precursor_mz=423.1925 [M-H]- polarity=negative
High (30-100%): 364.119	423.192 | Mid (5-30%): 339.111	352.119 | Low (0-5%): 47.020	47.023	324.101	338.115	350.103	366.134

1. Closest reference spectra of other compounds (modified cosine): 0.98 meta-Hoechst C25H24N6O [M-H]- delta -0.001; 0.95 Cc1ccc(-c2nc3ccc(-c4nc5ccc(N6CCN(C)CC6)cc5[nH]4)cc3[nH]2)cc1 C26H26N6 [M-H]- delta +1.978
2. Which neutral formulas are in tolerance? C23H34FO2PS (-0.8 ppm), C12H31F2N6O6P (-3.1 ppm), C25H24N6O (-3.3 ppm); 65 CHNOPSFCl formulas within 5 ppm
3. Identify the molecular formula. C25H24N6O
4. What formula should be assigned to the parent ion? C25H23N6O-
5. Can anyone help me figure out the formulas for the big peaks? 366.134 C22H16N5O-, 364.119 C22H14N5O-, 352.119 C21H14N5O-, 339.111 C20H13N5O-, 338.115 C21H14N4O-, 324.101 C20H12N4O-
6. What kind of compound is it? Phenylbenzimidazoles
7. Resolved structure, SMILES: CN1CCN(c2ccc3nc(-c4ccc5nc(-c6ccc(O)cc6)[nH]c5c4)[nH]c3c2)CC1
8. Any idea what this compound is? Pibenzimol
9. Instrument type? Orbitrap ID-X
10. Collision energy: stepped or merged NCE 20/60
